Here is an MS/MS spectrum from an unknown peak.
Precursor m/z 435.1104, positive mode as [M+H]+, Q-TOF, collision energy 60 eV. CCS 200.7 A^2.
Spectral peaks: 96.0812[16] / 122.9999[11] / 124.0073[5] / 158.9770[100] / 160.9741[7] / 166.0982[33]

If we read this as [M+H]+, the neutral should be 435.1104 - 1.0073 = 434.1031 Da.
Formula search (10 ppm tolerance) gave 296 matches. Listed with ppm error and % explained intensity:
C11H20F2N6O8S 0.0 ppm, 100%
C16H20ClF5N2O4 -0.1 ppm, 100%
C19H20Cl2N6O2 +1.5 ppm, 100%
Equal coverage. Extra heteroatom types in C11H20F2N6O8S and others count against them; C19H20Cl2N6O2 stands (+1.5 ppm, RDBE 12).
Explaining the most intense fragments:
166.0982 C8H12N3O+, loss of C11H9Cl2N3O
158.9770 C7H5Cl2+, loss of C12H16N6O2
124.0073 C7H5Cl+, loss of C12H16ClN6O2
122.9999 C7H4Cl+, loss of C12H17ClN6O2
These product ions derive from O=C(Cn1nc2n(c1=O)CCCCC2)Nc1ccnn1Cc1cccc(Cl)c1Cl, molecular formula C19H20Cl2N6O2.
